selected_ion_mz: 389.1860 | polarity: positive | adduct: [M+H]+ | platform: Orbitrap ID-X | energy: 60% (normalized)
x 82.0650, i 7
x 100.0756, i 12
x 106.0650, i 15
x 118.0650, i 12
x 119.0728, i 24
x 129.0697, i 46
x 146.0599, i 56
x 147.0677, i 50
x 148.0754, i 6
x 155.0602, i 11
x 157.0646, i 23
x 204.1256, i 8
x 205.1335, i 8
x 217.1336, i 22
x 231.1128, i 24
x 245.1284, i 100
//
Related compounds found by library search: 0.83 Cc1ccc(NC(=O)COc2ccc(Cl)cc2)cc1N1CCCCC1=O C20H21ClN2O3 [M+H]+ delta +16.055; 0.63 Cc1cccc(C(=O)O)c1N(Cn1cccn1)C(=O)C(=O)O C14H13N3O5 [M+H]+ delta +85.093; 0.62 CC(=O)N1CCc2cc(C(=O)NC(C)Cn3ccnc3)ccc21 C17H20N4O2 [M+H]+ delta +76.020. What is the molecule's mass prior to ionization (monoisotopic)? 388.1787. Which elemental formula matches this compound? C24H24N2O3. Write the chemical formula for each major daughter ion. 245.1284 C14H17N2O2+, 147.0677 C9H9NO+, 146.0599 C9H8NO+, 129.0697 C10H9+, 119.0728 C8H9N+. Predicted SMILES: Cc1cc(NC(=O)COc2ccc3ccccc3c2)ccc1N1CCCCC1=O.
